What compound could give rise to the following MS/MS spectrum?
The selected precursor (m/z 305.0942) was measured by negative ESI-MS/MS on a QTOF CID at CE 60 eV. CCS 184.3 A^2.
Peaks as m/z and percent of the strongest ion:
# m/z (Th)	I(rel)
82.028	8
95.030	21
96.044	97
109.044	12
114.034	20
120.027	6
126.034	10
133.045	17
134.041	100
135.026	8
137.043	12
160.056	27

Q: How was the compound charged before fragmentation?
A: [M-H]-
Q: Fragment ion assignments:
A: 137.043 C8H6FO-; 135.026 C8H4FO-; 134.041 C8H5FN-; 120.027 C7H3FN-; 95.030 C6H4F-
Q: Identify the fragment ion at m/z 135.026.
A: C8H4FO-
Q: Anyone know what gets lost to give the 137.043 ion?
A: C7H8N2O3
Q: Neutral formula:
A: C15H15FN2O4
Q: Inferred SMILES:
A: Cc1nc(C)c(C(=O)N(CC(=O)O)Cc2ccc(F)cc2)o1
